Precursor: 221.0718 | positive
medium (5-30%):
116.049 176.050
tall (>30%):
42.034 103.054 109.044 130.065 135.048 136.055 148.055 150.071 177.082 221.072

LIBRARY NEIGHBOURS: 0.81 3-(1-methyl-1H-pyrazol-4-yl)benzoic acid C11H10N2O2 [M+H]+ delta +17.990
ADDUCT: [M+H]+
FORMULA: C11H9FN2O2
FRAGMENTS: 177.082 C10H10FN2+; 109.044 C7H6F+
GROUPS: carboxylic acid; benzene ring; pyrazole; aryl fluoride
SMILES: c1cc(-c2cnn(C)c2)cc(C(=O)O)c1F
INSTRUMENT: Orbitrap ID-X
COLLISION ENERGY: 45% (normalized)
